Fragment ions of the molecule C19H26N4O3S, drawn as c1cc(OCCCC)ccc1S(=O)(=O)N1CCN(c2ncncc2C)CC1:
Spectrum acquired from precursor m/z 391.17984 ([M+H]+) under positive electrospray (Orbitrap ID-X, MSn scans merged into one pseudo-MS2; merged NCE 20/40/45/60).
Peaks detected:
strong (>30%): 150.10239 391.17920
medium (5-30%): 109.07581 110.07103 122.07101 123.07882 136.08668 163.09771
